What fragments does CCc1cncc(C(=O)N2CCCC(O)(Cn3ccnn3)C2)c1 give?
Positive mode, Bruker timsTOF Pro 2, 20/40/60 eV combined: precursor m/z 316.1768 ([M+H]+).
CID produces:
77.040: 22 [C6H5+], 78.036: 9, 79.055: 16 [C6H7+], 96.081: 7 [C6H10N+], 106.066: 87 [C7H8N+], 134.061: 100 [C8H8NO+], 217.134: 8 [C13H17N2O+], 316.177: 76 [C16H22N5O2+]
Collision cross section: 170.4
